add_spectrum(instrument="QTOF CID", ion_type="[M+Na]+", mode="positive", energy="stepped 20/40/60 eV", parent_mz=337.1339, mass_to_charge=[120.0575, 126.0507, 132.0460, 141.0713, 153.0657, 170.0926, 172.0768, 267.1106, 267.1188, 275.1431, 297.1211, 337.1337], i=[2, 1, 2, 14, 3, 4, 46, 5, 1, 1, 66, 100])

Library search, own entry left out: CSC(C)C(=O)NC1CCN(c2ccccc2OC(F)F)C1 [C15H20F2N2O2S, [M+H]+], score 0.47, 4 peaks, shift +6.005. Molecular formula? C15H20F2N2O3. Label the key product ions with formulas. 297.1211 C15H18N2NaO3+; 267.1106 C14H16N2NaO2+; 170.0926 C10H13NNa+. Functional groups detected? amide; methoxy; aniline nitrogen; benzene ring; pyrrolidine. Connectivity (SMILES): C(CC(=O)NC1CCN(c2ccccc2OC(F)F)C1)OC.
